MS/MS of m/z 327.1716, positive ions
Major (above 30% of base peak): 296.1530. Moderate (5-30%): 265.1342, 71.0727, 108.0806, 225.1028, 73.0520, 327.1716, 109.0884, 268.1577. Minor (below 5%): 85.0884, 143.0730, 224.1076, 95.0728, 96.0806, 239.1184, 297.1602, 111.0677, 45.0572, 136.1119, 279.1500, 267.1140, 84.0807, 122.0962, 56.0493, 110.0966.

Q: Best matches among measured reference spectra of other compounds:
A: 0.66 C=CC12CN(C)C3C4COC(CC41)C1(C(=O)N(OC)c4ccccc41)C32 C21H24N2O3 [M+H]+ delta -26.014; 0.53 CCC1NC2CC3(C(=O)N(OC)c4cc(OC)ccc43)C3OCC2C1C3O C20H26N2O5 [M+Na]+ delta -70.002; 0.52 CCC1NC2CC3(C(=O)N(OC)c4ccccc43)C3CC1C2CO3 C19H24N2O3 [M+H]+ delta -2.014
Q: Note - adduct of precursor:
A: [M+H]+
Q: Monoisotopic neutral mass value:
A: 326.1630
Q: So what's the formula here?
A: C19H22N2O3
Q: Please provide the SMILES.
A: CCC1=NC2CC3(C(=O)N(OC)c4ccccc43)C3CC1C2CO3
Q: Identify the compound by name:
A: Humantenmine
Q: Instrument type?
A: Orbitrap ID-X
Q: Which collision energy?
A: 30% (normalized)
